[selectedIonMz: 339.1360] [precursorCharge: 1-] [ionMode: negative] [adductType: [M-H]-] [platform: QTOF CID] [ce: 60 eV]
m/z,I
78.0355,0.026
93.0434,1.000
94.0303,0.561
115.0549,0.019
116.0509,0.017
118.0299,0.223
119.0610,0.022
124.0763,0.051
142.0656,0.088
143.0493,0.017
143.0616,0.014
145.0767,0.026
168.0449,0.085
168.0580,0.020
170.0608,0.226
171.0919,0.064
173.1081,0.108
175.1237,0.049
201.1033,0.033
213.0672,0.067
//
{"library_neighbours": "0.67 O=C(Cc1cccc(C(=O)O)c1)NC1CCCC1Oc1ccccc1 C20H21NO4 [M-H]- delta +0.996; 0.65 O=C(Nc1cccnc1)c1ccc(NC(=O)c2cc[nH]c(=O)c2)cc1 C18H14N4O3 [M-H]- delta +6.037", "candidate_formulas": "C19H20N2O4 (+2.8 ppm), C13H22F2N2O6 (-3.9 ppm), C9H18F2N8O4 (+4.0 ppm), C20H21FN2S (+6.8 ppm), C16H21F5O2 (-8.5 ppm); 62 CHNOPSFCl formulas within 10 ppm", "formula": "C19H20N2O4", "fragments": "213.0672 C12H9N2O2-, 171.0919 C11H11N2-, 170.0608 C11H8NO-, 168.0449 C11H6NO-, 142.0656 C10H8N-, 124.0763 C7H10NO-, 118.0299 C7H4NO-, 94.0303 C5H4NO-", "smiles": "O=C(NC1CCC(C(=O)O)CC1)c1ccccc1Oc1cccnc1", "name": "4-[2-(pyridin-3-yloxy)benzamido]cyclohexane-1-carboxylic acid"}
